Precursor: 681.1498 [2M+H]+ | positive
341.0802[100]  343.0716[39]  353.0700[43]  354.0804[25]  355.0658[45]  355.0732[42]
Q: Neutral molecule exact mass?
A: 340.0715
Q: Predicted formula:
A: C15H17FN2O2S2
Q: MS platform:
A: Bruker timsTOF Pro 2
Q: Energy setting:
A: 20 eV
Q: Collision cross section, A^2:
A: 232.5
